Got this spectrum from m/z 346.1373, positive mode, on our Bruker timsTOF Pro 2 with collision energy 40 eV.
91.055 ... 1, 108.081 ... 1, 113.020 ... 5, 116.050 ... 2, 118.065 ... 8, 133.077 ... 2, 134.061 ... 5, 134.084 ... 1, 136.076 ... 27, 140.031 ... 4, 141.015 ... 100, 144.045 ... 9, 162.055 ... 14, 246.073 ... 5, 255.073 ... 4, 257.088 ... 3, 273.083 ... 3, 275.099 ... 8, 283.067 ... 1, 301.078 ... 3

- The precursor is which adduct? [M+H]+
- Theoretical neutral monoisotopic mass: 345.1289
- Which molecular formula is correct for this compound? C18H17F2N3O2
- Which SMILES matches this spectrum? N(CC)C(=O)N1CCc2ccc(NC(=O)c3cccc(F)c3F)cc21
- Structure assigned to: 6-(2,3-difluorobenzamido)-N-ethyl-2,3-dihydro-1H-indole-1-carboxamide
